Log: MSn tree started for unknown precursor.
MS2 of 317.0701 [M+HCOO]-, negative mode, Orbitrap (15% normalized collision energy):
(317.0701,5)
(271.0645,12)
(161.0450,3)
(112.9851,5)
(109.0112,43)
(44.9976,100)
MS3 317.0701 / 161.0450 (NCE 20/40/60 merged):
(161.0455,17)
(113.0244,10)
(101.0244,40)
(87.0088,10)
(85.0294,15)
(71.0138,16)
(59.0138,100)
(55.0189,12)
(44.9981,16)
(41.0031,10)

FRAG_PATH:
C13H17O7S-, minus C7H8O2S gives C6H9O5-
1. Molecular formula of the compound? C12H16O5S
2. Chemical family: Organosulfur compounds > Thioethers
3. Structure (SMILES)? OCC1OC(Sc2ccccc2)C(O)C(O)C1O
4. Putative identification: Phenyl beta-D-thiogalactopyranoside
